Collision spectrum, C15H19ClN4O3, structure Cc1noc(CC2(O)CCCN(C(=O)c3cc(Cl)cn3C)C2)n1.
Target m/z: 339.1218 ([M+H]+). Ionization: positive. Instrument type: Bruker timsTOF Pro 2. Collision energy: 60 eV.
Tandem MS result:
#Peak m/z,norm. int.
72.9847,3
78.0346,31
80.0504,2
87.0004,41
96.0812,14
111.9952,4
114.0110,57
142.0060,100
